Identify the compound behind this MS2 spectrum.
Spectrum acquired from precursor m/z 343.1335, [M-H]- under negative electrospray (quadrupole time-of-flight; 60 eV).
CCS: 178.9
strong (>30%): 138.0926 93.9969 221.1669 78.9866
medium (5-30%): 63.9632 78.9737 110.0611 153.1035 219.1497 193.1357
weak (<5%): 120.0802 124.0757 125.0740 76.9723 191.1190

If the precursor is [M-H]-, then M = 343.1335 + 1.0073 = 344.1408 Da.
Formula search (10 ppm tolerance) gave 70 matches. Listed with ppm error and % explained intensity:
C15H24N2O5S +0.5 ppm, 100%
C13H26F2N2O2S2 +1.2 ppm, 97%
C12H25FN2O6S -2.8 ppm, 99%
C10H25ClN6O3S +3.0 ppm, 99%
C9H25N6O4PS +3.5 ppm, 94%
Candidate C15H24N2O5S preferred (+0.5 ppm, RDBE 5); candidates such as C12H25FN2O6S achieve the same coverage only with more heteroatom kinds.
Fragments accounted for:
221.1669 C13H21N2O-, loss of C2H2O4S
138.0926 C8H12NO-, loss of C7H11NO4S
93.9969 CH4NO2S-, loss of C14H19NO3
78.9866 CH3O2S-, loss of C14H20N2O3
63.9632 O2S-, loss of C15H23N2O3
Parts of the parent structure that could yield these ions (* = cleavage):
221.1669 *N1CCC(CNC(=O)C2(*)CC3(CCC3)C2)C1
138.0926 *NC(=O)C1(*)CC2(CCC2)C1
93.9969 *N(*)S(C)(=O)=O
78.9866 *S(C)(=O)=O
Conclusion: 2-{[(1-methanesulfonylpyrrolidin-3-yl)methyl]carbamoyl}spiro[3.3]heptane-2-carboxylic acid, C15H24N2O5S, CS(=O)(=O)N1CCC(CNC(=O)C2(C(=O)O)CC3(CCC3)C2)C1.
